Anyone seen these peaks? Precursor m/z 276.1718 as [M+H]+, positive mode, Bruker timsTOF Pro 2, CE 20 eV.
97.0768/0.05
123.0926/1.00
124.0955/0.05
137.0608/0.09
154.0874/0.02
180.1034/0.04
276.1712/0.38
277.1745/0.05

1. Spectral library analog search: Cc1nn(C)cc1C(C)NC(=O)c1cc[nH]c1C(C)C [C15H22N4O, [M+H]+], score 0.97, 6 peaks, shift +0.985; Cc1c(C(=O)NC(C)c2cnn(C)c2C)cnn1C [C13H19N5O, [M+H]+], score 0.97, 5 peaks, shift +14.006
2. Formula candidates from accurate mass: C8H21N9S (+1.7 ppm), C13H26NO3P (-1.8 ppm), C15H21N3O2 (+4.2 ppm), C12H25N3O2S (-8.1 ppm); 11 CHNOPSFCl formulas within 10 ppm
3. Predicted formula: C15H21N3O2
4. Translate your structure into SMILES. Cc1nn(C)cc1C(C)NC(=O)c1occc1C(C)C
